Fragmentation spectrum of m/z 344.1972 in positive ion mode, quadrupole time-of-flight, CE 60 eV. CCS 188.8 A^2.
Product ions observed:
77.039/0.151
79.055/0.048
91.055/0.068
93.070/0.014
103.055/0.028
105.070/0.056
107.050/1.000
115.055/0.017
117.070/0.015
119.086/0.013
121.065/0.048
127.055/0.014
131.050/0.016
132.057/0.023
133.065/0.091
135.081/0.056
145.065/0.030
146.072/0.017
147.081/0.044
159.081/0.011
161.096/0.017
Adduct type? [M+H]+. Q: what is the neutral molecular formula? C19H25N3O3. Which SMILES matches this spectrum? CCOc1ccc(CCC2CCN(C(=O)c3noc(C)n3)CC2)cc1.
